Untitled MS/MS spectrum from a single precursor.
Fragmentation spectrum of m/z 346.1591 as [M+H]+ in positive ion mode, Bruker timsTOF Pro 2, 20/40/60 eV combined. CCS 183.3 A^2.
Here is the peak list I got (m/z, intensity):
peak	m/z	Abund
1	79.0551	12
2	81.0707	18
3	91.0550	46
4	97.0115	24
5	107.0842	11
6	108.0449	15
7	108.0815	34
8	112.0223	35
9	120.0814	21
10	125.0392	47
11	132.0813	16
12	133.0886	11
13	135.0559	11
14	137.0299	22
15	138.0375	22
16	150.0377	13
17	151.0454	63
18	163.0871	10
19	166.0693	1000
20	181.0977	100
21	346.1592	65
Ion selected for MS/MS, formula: C18H24N3O2S+. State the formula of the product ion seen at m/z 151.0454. C8H9NS+. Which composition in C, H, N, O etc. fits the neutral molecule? C18H23N3O2S. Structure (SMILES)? CCN(Cc1nc2c(s1)CC(C)CC2)C(=O)c1cc(OC)ccn1.
